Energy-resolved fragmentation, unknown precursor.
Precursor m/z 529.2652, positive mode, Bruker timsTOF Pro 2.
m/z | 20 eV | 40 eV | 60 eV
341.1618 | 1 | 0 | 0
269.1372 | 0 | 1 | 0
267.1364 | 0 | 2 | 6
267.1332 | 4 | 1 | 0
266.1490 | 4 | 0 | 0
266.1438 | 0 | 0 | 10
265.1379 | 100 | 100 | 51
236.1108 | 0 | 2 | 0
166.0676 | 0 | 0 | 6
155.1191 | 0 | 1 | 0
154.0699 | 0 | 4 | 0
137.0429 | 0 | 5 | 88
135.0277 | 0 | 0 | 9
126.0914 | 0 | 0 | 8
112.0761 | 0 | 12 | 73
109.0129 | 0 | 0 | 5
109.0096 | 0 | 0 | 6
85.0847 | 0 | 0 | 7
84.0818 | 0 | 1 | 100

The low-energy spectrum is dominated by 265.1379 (C14H21N2OS+), the high-energy spectrum by 84.0818 (C5H10N+).
- Anyone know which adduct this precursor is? [2M+H]+
- What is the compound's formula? C14H20N2OS
- 2D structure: N1CCCC(C(=O)NCCSc2ccccc2)C1
